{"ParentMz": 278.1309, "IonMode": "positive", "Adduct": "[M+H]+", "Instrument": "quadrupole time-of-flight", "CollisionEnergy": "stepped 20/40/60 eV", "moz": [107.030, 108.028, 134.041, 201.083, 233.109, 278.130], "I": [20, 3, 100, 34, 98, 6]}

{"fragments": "233.109 C13H14FN2O+; 201.083 C12H10FN2+; 134.041 C8H5FN+; 107.030 C7H4F+", "formula": "C14H16FN3O2", "groups": "amide, methoxy, tertiary amine, nitrile, benzene ring, pyrrolidine, aryl fluoride", "smiles": "C1(C(N)=O)CC(OC)CN1Cc1cc(C#N)ccc1F", "name": "(2S,4S)-1-[(5-cyano-2-fluorophenyl)methyl]-4-methoxypyrrolidine-2-carboxamide"}
